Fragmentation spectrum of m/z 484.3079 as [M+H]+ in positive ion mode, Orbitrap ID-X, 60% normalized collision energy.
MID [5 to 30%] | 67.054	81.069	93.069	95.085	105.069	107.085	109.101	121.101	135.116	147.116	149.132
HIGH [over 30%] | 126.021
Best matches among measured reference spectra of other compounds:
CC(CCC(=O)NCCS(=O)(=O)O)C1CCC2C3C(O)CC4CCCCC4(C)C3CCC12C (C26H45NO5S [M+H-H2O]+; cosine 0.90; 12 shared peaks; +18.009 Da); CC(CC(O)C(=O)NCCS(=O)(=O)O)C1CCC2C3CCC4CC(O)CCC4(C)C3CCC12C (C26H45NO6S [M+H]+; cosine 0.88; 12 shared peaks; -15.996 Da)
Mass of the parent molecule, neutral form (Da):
483.3018
Give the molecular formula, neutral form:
C26H45NO5S
Fragmentation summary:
135.116 C10H15+; 126.021 C2H8NO3S+; 107.085 C8H11+; 95.085 C7H11+; 81.069 C6H9+
Predicted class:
Lipids and lipid-like molecules / Steroids and steroid derivatives
Connectivity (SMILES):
CC(CCC(=O)NCCS(=O)(=O)O)C1CCC2C3CCC4CC(O)CCC4(C)C3CCC12C
Give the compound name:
Taurolithocholic acid
Most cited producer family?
Hominidae
